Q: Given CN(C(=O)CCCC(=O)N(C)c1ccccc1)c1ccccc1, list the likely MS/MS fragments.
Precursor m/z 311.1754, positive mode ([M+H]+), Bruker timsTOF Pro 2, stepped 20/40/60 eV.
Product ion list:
> 77.039|8
> 93.058|3
> 106.066|32
> 108.081|6
> 134.060|40
> 176.108|75
> 204.102|100
Ion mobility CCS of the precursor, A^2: 176.7
